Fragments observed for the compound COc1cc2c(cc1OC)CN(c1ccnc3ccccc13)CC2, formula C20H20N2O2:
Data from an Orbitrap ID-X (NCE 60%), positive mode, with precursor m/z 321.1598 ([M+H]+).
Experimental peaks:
129.0572: 4
145.0759: 2
156.0681: 19
157.0760: 100
305.1289: 9
